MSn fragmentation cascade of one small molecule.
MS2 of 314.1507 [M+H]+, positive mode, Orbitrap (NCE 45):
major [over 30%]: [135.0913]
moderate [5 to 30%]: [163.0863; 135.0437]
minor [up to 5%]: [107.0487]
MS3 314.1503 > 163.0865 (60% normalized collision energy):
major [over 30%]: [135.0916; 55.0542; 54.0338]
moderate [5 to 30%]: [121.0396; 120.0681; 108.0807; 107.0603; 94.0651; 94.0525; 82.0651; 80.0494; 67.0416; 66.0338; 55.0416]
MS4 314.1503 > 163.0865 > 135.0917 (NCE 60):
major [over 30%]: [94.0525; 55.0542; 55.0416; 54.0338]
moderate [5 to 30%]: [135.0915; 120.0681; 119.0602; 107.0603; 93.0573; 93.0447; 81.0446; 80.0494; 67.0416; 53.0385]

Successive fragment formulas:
C17H20N3O3+ -(C8H9NO2)-> C9H11N2O+ -(CO)-> C8H11N2+
Formula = C17H19N3O3
Smiles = O=C(Cc1cn2c(n1)CCCC2)NCc1ccc(C(=O)O)cc1
